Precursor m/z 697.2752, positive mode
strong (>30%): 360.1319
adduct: [2M+Na]+
neutral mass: 337.1426
formula: C19H19N3O3
fragments: 360.1319 C19H19N3NaO3+
instrument: Bruker timsTOF Pro 2
collision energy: 20 eV
ccs: 265.6
